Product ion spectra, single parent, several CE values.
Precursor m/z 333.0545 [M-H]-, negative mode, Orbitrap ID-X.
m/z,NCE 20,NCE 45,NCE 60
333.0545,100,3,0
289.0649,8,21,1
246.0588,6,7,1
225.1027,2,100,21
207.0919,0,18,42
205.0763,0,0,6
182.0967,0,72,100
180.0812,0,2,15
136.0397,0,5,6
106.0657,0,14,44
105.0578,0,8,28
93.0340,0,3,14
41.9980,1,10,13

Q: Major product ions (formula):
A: 289.0649 C14H13N2O3S-; 106.0657 C7H8N-; 105.0578 C7H7N-; 93.0340 C6H5O-; 41.9980 CNO-
Q: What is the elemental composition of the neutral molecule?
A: C15H14N2O5S
Q: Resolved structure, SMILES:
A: c1(C(=O)O)ccc(NS(=O)(=O)c2ccc(C(N)=O)cc2)cc1C
